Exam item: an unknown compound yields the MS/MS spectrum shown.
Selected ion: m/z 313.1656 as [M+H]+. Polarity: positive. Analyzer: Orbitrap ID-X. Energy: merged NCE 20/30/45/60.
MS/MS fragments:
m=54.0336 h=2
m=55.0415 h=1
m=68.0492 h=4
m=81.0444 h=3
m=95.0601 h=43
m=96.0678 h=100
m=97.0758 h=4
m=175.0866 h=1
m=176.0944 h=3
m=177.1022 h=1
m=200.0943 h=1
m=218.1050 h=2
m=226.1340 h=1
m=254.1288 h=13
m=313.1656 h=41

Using [M+H]+, the arithmetic 313.1656 - 1.0073 gives 312.1583 Da for M.
formula_candidates=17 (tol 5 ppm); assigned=C17H20N4O2; error=-1.0 ppm; rdbe=10
What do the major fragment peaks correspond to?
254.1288 C15H16N3O+, loss of C2H5NO
176.0944 C10H12N2O+, loss of C7H9N2O
97.0758 C5H9N2+, loss of C12H12N2O2
96.0678 C5H8N2+, loss of C12H13N2O2
95.0601 C5H7N2+, loss of C12H14N2O2
81.0444 C4H5N2+, loss of C13H16N2O2
Product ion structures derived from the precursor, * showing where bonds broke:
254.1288 *c1c(OCc2cncn2C)n(C)c2c(C)cccc12
176.0944 *Nc1c(O*)n(C)c2c(C)cccc12
97.0758 *Cc1cncn1C
96.0678 *Cc1cncn1C
The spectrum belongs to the C17H20N4O2 compound CC(=O)Nc1c(OCc2cncn2C)n(C)c2c(C)cccc12.
